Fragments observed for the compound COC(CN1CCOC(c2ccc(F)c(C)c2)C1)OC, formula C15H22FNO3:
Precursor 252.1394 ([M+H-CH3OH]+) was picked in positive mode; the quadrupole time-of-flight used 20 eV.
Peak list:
```text
moz = 84.045 y = 9 assignment = C4H6NO+
moz = 86.061 y = 12 assignment = C4H8NO+
moz = 137.076 y = 18 assignment = C9H10F+
moz = 167.087 y = 90 assignment = C10H12FO+
moz = 176.088 y = 7 assignment = C11H11FN+
moz = 178.103 y = 6 assignment = C11H13FN+
moz = 220.114 y = 100 assignment = C13H15FNO+
moz = 252.140 y = 75 assignment = C14H19FNO2+
```
